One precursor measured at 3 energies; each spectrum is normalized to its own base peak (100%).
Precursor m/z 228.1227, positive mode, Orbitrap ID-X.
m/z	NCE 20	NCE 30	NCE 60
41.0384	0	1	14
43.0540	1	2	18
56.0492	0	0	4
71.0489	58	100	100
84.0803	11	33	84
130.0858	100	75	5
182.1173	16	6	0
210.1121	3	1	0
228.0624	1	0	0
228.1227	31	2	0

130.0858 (C6H12NO2+) is most intense at low collision energy but is overtaken by 71.0489 (C4H7O+) at high collision energy.
adduct: [M+H]+
fragments: 182.1173 C10H16NO2+; 130.0858 C6H12NO2+; 84.0803 C5H10N+; 71.0489 C4H7O+; 43.0540 C3H7+; 41.0384 C3H5+
formula: C11H17NO4
smiles: O=C(O)C1CCCCN1C(=O)C1CCCO1
